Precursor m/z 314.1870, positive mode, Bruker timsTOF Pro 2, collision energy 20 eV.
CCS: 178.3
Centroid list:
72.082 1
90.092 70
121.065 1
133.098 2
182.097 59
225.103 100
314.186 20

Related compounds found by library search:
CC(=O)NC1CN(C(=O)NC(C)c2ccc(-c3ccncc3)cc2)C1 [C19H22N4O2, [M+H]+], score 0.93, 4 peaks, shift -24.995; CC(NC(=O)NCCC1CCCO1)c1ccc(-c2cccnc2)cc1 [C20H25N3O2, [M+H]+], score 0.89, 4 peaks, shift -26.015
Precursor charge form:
[M+H]+
State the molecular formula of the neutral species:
C18H23N3O2
Fragment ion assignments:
225.103 C14H13N2O+, 182.097 C13H12N+, 90.092 C4H12NO+
What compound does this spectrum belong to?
3-(1-hydroxybutan-2-yl)-1-{1-[4-(pyridin-3-yl)phenyl]ethyl}urea
Structure, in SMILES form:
CCC(CO)NC(=O)NC(C)c1ccc(-c2cccnc2)cc1
